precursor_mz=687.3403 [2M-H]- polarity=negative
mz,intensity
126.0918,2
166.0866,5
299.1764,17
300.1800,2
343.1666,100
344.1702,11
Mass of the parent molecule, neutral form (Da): 344.1736
What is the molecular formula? C19H24N2O4
Major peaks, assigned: 343.1666 C19H23N2O4-, 299.1764 C18H23N2O2-, 166.0866 C9H12NO2-
From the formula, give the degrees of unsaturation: 9
Structure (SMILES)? O=C(O)c1cccc2c1CN(C(=O)CN1CCCCCCC1=O)CC2
Instrument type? Bruker timsTOF Pro 2
Energy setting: stepped 20/40/60 eV
CCS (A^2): 255.2
